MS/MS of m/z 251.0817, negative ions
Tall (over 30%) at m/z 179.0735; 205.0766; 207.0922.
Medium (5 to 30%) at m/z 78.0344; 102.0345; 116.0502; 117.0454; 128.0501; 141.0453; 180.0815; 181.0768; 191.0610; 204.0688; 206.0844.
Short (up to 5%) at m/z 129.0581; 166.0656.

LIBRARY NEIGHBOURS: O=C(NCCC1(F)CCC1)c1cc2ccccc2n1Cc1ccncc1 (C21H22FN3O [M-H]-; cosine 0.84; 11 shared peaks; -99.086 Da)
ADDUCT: [M-H]-
FORMULA: C15H12N2O2
FRAGMENTS: 207.0922 C14H11N2-; 206.0844 C14H10N2-; 205.0766 C14H9N2-
SMILES: O=C(O)c1cc2ccccc2n1Cc1ccncc1
INSTRUMENT: Orbitrap ID-X
COLLISION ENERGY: NCE 60%
